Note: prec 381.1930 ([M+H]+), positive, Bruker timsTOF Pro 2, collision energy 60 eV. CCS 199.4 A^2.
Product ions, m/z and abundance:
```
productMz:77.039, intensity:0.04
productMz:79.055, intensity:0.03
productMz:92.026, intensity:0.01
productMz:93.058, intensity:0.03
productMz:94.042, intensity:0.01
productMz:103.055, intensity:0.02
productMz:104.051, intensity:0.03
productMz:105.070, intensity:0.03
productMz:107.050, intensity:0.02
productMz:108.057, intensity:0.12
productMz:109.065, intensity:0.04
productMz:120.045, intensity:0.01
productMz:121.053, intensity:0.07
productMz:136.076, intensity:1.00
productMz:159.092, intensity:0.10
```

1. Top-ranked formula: C21H24N4O3
2. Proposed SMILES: CCc1ccc(-c2noc(CN(C)CC(=O)Nc3cccc(OC)c3)n2)cc1
